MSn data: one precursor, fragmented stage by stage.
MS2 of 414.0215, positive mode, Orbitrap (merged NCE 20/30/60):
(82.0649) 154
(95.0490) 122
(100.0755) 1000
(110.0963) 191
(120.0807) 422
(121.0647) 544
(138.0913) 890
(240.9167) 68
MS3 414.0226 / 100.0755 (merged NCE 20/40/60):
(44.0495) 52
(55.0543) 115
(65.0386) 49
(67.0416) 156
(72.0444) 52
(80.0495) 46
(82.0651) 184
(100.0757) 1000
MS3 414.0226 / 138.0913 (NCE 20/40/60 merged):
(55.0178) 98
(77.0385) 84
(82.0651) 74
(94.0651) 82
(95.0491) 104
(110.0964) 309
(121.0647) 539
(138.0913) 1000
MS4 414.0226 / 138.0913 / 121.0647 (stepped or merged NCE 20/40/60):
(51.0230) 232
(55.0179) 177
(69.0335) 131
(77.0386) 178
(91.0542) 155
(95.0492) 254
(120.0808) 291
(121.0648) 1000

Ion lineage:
C16H18BrClN3O3+, minus C11H8BrClN2O2 gives C5H10NO+
C16H18BrClN3O3+, minus C8H6BrClN2O2 gives C8H12NO+, minus H3N gives C8H9O+
1. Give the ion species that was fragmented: [M+H]+
2. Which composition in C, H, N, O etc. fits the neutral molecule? C16H17BrClN3O3
3. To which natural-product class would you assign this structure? Alkaloids > Anthranilic acid alkaloids
4. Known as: Halofuginone
5. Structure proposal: O=C(CC1NCCCC1O)Cn1cnc2cc(Br)c(Cl)cc2c1=O
